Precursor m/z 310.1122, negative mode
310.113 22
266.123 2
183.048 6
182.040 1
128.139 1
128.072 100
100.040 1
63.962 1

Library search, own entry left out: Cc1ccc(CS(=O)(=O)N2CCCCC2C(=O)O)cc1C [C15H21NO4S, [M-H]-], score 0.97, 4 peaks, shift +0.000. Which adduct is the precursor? [M-H]-. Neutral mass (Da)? 311.1191. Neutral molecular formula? C15H21NO4S. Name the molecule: 2-[N-cyclobutyl(4-ethylphenyl)methanesulfonamido]acetic acid. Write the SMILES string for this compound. CCc1ccc(CS(=O)(=O)N(CC(=O)O)C2CCC2)cc1. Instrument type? Bruker timsTOF Pro 2. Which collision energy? 20 eV. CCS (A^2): 173.2.
